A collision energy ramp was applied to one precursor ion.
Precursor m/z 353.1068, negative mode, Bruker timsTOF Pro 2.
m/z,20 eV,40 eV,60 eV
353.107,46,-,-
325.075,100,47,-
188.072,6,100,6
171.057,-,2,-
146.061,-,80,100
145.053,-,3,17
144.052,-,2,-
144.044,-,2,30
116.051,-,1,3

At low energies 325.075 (C18H14ClN2O2-) dominates the spectrum; 146.061 (C9H8NO-) does so at high energies.
Q: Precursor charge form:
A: [M-H]-
Q: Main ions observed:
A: 325.075 C18H14ClN2O2-; 146.061 C9H8NO-; 144.044 C9H6NO-
Q: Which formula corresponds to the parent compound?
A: C20H19ClN2O2
Q: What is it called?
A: N-[1-(4-chlorophenyl)cyclobutyl]-2-oxo-1,2,3,4-tetrahydroquinoline-6-carboxamide
Q: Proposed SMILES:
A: O=C1CCc2cc(C(=O)NC3(c4ccc(Cl)cc4)CCC3)ccc2N1
